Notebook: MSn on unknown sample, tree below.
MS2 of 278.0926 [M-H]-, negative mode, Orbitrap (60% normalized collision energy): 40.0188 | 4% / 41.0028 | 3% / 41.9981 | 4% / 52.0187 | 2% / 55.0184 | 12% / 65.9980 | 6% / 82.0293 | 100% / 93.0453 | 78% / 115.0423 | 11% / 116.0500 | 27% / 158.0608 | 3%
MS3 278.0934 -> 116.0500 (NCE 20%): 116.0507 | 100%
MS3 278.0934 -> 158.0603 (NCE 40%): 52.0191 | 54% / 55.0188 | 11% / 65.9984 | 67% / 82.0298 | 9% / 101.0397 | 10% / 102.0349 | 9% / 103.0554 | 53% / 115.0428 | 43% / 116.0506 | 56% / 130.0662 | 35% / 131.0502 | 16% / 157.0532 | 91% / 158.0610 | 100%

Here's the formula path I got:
C16H12N3O2- -(C8H6N2O2)-> C8H6N-
C16H12N3O2- -(C6H4N2O)-> C10H8NO-
Formula	C16H13N3O2
Smiles	Cc1onc(-c2ccccc2)c1C(=O)Nc1ccncc1
